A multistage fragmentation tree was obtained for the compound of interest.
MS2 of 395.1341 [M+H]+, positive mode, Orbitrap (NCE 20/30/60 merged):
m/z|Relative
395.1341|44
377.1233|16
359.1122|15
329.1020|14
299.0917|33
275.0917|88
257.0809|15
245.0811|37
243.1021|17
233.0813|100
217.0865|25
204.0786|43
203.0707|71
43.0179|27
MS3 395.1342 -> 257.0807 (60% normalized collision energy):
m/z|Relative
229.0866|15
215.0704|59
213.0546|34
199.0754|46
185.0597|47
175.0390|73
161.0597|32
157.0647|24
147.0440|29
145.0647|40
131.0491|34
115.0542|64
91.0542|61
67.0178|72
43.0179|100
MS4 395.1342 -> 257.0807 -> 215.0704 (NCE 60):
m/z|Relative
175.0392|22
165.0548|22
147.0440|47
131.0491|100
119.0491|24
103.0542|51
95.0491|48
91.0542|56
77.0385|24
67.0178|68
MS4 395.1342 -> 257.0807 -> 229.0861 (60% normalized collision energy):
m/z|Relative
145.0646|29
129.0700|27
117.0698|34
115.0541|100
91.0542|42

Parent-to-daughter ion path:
C19H23O9+ -(C4H10O5)-> C15H13O4+ -(C2H2O)-> C13H11O3+
C19H23O9+ -(C4H10O5)-> C15H13O4+ -(CO)-> C14H13O3+
Write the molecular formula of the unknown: C19H22O9
Chemotaxonomic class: Organooxygen compounds / Carbohydrates and carbohydrate conjugates
Natural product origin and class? Polyketides / Chromanes / Chromones
Record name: Aloeresin B
Structure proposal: c12oc(CC(C)=O)cc(=O)c1c(C)cc(O)c2C1OC(CO)C(O)C(O)C1O
Has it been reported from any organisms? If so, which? Aloe vera, Aloe ferox, Aloe arborescens, among others
